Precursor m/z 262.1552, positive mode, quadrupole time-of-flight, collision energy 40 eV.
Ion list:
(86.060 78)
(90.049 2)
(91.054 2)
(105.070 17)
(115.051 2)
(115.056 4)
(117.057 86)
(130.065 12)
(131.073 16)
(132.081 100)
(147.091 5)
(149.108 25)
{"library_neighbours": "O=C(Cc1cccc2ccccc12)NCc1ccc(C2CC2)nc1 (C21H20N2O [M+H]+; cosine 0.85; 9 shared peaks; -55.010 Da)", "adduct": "[M+H]+", "candidate_formulas": "C14H19N3O2 (+0.8 ppm), C11H20FN3O3 (-3.6 ppm), C9H20ClN7 (+4.0 ppm); 8 CHNOPSFCl formulas within 10 ppm", "formula": "C14H19N3O2", "precursor_ion": "C14H20N3O2+", "fragments": "132.081 C9H10N+, 117.057 C8H7N+, 86.060 C4H8NO+", "smiles": "O=C(NCc1ccc2c(c1)CNC2)C1COCCN1"}
